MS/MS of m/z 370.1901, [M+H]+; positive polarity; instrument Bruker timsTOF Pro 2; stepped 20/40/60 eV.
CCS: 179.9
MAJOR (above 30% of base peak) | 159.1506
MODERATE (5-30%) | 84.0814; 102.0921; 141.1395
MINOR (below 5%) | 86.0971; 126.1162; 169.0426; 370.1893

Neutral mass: 369.1819. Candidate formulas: C18H28ClN3O3 (+2.4 ppm), C17H28N3O4P (+2.9 ppm), C16H25ClFN7 (-4.3 ppm), C11H25ClFN9O2 (+6.6 ppm), C14H24ClN9O (+9.7 ppm); 53 CHNOPSFCl formulas within 10 ppm. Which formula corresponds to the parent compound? C18H28ClN3O3. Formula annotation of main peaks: 159.1506 C8H19N2O+; 141.1395 C8H17N2+; 102.0921 C5H12NO+; 84.0814 C5H10N+. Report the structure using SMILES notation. COc1ccc(CCNC(=O)N2CCN(CC(C)O)C(C)C2)c(Cl)c1.
